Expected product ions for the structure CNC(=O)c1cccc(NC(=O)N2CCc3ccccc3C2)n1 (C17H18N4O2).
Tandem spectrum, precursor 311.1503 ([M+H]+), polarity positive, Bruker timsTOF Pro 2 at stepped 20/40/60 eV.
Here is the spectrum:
abundant [over 30%] | 178.0619 160.0511 119.0246 142.0657 311.1509 134.0970
less abundant [5 to 30%] | 115.0547 91.0295 160.0761 117.0678 147.0196 116.0521
